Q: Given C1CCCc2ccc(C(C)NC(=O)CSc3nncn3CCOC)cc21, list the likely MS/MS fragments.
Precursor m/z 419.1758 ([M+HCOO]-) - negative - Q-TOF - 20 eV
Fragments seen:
341.1451 999
373.1720 363
67.0314 242
342.1441 161
341.1374 151
302.0952 73
248.1103 64
273.1155 64
273.0994 30
273.1042 21
